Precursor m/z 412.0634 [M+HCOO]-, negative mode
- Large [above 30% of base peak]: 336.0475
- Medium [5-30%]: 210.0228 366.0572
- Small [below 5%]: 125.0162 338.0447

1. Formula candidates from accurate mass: C10H17F4N3O3S2 (+1.2 ppm), C17H18ClNO4S (+1.9 ppm), C14H20F2NO2PS2 (+3.0 ppm); 138 CHNOPSFCl formulas within 10 ppm
2. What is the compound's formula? C17H18ClNO4S
3. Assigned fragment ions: 366.0572 C17H17ClNO4S-, 336.0475 C16H15ClNO3S-, 210.0228 C9H8NO3S-
4. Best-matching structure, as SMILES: O=C(Cc1ccccc1Cl)NCc1ccc(S(=O)(=O)CCO)cc1
5. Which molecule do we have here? 2-(2-chlorophenyl)-N-{[4-(2-hydroxyethanesulfonyl)phenyl]methyl}acetamide
6. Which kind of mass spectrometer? Bruker timsTOF Pro 2
7. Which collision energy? 20 eV
8. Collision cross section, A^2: 187.1
